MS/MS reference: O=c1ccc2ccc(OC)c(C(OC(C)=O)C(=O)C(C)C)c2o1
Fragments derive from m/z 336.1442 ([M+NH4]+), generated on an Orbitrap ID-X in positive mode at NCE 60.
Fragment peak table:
(103.0543, 8) <C8H7+>
(131.0492, 100) <C9H7O+>
(133.0650, 2) <C9H9O+>
(159.0443, 7) <C10H7O2+>
(161.0600, 7) <C10H9O2+>
(189.0550, 47) <C11H9O3+>
(203.0709, 5) <C12H11O3+>
